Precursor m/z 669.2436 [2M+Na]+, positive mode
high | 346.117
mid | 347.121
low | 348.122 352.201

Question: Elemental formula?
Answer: C18H17N3O3
Question: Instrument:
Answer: Bruker timsTOF Pro 2
Question: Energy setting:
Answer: stepped 20/40/60 eV
Question: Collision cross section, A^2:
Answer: 250.2
